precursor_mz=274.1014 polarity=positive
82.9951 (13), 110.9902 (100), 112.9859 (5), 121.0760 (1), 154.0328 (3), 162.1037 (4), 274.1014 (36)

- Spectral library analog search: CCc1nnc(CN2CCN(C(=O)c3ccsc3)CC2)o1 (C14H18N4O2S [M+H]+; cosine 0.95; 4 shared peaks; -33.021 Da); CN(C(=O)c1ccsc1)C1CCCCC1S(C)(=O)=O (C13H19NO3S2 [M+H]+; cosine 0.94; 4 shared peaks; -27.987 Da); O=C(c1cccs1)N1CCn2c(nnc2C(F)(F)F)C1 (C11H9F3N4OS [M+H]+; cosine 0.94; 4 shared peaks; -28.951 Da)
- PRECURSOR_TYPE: [M+H]+
- Formula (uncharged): C14H15N3OS
- What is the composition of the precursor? C14H16N3OS+
- Determine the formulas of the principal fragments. 162.1037 C9H12N3+; 154.0328 C7H8NOS+; 110.9902 C5H3OS+; 82.9951 C4H3S+
- Which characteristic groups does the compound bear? amide; pyridine; piperazine; thiophene
- SMILES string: O=C(c1ccsc1)N1CCN(c2ccccn2)CC1
- Structure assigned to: 1-(pyridin-2-yl)-4-(thiophene-3-carbonyl)piperazine
- MS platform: Bruker timsTOF Pro 2
- Collision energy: stepped 20/40/60 eV
- CCS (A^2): 157.6
